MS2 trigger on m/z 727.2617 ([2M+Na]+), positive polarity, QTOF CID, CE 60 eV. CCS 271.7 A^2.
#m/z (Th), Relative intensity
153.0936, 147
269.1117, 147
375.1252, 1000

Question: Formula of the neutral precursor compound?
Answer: C16H21FN4O2S
Question: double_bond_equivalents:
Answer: 8
Question: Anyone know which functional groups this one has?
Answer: secondary amine, sulfonamide, benzene ring, pyrrolidine, pyrazole, aryl fluoride
Question: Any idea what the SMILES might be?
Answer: CNCC1CCCN1S(=O)(=O)c1ccc(-n2cc(C)cn2)c(F)c1
